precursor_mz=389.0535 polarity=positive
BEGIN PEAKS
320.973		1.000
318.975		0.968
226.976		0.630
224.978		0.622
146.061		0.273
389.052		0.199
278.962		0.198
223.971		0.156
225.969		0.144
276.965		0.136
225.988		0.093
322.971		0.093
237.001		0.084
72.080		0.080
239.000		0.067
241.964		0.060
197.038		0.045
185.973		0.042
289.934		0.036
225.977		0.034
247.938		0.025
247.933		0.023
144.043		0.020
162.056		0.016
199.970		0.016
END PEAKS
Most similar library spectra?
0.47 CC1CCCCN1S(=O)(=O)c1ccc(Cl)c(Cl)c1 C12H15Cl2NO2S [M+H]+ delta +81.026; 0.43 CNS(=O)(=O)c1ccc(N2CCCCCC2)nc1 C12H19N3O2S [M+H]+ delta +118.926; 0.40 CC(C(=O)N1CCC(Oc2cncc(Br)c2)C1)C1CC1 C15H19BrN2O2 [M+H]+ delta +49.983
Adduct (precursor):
[M+H]+
Identify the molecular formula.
C15H21BrN2O3S
In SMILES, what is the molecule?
CCC(CC)N(C)S(=O)(=O)c1cc2c(cc1Br)NC(=O)CC2
MS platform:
Bruker timsTOF Pro 2
Collision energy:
40 eV
Collision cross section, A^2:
187.2
